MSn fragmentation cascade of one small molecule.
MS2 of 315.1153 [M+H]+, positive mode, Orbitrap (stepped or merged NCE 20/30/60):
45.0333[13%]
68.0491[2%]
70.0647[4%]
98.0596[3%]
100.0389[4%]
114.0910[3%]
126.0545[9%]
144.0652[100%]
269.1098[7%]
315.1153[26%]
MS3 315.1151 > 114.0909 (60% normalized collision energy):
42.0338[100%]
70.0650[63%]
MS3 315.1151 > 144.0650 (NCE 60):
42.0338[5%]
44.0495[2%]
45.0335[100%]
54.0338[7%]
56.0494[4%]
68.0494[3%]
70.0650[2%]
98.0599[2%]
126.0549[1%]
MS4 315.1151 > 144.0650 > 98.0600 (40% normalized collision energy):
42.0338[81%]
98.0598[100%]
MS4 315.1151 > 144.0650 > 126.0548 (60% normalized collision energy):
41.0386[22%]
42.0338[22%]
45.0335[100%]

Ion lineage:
C14H17F2N2O4+ -(C8H5F2NO3)-> C6H12NO+
C14H17F2N2O4+ -(C8H7F2NO)-> C6H10NO3+ -(CH2O2)-> C5H8NO+
C14H17F2N2O4+ -(C8H7F2NO)-> C6H10NO3+ -(H2O)-> C6H8NO2+
1. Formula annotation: C14H16F2N2O4
2. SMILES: O=C(CC(C(=O)O)N1CCOCC1)Nc1ccc(F)cc1F
